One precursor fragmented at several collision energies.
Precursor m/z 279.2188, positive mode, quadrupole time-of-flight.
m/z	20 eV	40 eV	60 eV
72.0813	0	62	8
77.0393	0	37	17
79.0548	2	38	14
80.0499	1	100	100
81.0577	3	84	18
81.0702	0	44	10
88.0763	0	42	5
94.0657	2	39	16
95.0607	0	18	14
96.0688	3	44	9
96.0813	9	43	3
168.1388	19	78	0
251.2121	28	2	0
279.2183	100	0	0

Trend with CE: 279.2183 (C15H27N4O+) dominant early, 80.0499 (C5H6N+) dominant late.
Name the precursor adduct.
[M+H]+
Q: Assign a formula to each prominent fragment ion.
168.1388 C10H18NO+; 96.0813 C6H10N+; 95.0607 C5H7N2+; 94.0657 C6H8N+; 88.0763 C4H10NO+; 81.0702 C6H9+; 81.0577 C5H7N+; 80.0499 C5H6N+
Formula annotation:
C15H26N4O
Q: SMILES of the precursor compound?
CC(C)n1cc(CN2CCOCC(C3CCC3)C2)nn1
